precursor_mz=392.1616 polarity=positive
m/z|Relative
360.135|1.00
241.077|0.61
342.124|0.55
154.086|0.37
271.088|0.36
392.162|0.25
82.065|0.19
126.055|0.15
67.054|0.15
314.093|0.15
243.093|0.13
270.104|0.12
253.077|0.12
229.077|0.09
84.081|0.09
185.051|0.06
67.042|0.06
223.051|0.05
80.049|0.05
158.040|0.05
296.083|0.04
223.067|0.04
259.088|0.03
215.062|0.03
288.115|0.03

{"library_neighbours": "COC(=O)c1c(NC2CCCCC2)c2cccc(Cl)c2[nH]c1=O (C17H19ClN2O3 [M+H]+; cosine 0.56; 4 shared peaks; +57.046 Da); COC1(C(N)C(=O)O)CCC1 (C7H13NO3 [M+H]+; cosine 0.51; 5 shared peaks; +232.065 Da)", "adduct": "[M+H]+", "formula": "C19H22FN3O5", "fragments": "360.135 C18H19FN3O4+; 342.124 C18H17FN3O3+; 271.088 C15H12FN2O2+; 241.077 C14H10FN2O+; 154.086 C8H12NO2+", "name": "METHYL 4-{[1-(ETHOXYCARBONYL)PIPERIDIN-4-YL]AMINO}-6-FLUORO-2-OXO-1,2-DIHYDROQUINOLINE-3-CARBOXYLATE", "smiles": "CCOC(=O)N1CCC(Nc2c(C(=O)OC)c(=O)[nH]c3ccc(F)cc23)CC1", "instrument": "Orbitrap ID-X, MSn scans merged into one pseudo-MS2", "collision_energy": "NCE 20/30/40/60 merged"}
